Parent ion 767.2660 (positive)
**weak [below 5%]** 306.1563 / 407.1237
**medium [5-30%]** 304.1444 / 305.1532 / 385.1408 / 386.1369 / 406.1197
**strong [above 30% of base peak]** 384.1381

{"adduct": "[2M+H]+", "neutral_mass": "383.1304", "formula": "C20H21N3O3S", "fragments": "304.1444 C19H18N3O+", "groups": "amide; sulfone; benzene ring; pyrazole", "smiles": "Cc1cc(C(=O)NCc2ccc(CS(C)(=O)=O)cc2)nn1-c1ccccc1", "instrument": "Bruker timsTOF Pro 2", "collision_energy": "stepped 20/40/60 eV", "ccs": "259.5"}
